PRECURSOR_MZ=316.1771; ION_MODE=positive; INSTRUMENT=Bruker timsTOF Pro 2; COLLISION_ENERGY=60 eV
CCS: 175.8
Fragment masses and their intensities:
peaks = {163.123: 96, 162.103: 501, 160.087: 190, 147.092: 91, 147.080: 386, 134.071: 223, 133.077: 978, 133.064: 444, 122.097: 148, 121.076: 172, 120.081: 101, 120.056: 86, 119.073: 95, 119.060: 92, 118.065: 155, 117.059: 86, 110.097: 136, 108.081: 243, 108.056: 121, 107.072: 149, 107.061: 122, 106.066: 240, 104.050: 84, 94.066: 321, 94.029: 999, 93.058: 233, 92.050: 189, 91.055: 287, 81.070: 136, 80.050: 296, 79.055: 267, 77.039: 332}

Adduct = [M+H]+
Candidate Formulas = C16H21N5O2 (+0.9 ppm), C13H22FN5O3 (-2.7 ppm), C13H27F2NO3S (+5.9 ppm); 24 CHNOPSFCl formulas within 10 ppm
Formula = C16H21N5O2
Fragments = 162.103 C9H12N3+; 133.077 C8H9N2+; 94.029 C5H4NO+
Smiles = COCc1n[nH]c(C2CN(C(=O)c3ccc[nH]3)CC2C2CC2)n1
